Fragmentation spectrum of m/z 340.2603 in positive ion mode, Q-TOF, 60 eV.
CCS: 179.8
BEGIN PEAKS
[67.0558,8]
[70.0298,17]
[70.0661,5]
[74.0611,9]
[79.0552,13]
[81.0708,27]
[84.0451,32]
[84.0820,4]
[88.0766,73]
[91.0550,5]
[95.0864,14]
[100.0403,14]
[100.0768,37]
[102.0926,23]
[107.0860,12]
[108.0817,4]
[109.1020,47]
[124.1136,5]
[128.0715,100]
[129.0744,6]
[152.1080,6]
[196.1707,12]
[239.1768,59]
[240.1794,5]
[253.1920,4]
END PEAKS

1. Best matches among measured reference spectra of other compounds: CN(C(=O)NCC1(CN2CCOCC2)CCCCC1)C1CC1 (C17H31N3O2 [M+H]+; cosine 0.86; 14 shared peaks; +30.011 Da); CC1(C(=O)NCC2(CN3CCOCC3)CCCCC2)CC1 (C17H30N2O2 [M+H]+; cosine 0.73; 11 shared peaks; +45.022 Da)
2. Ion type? [M+H]+
3. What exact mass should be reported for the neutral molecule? 339.2522
4. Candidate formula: C18H33N3O3
5. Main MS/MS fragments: 239.1768 C13H23N2O2+, 128.0715 C6H10NO2+, 88.0766 C4H10NO+
6. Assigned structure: O=C(NCC1(CN2CCOCC2)CCCCC1)N1CCCOCC1
7. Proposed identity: N-({1-[(morpholin-4-yl)methyl]cyclohexyl}methyl)-1,4-oxazepane-4-carboxamide
